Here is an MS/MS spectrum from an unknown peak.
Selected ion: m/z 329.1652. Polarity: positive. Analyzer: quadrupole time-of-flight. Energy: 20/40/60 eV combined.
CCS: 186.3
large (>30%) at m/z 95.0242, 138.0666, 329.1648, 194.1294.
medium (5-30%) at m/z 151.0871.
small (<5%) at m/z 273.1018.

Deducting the [M+H]+ adduct from the precursor gives 329.1652 - 1.0073 = 328.1579 Da.
We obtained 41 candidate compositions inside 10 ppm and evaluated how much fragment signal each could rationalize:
C14H24N4O3S +3.1 ppm, 100%
C20H25O2P -3.9 ppm, 100%
C15H17FN8 +5.8 ppm, 100%
Candidates C14H24N4O3S and C20H25O2P share identical fragment coverage; final call C14H24N4O3S (+3.1 ppm, RDBE 5).
Formulas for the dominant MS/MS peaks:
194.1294 C10H16N3O+, loss of C4H9NO2S
151.0871 C8H11N2O+, loss of C6H14N2O2S
138.0666 C6H8N3O+, loss of C8H17NO2S
95.0242 C4H3N2O+, loss of C10H22N2O2S
Best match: 1-tert-butyl-N-[2-(1,1-dioxo-1lambda6-thiomorpholin-4-yl)ethyl]-1H-pyrazole-4-carboxamide (C14H24N4O3S), SMILES CC(C)(C)n1cc(C(=O)NCCN2CCS(=O)(=O)CC2)cn1
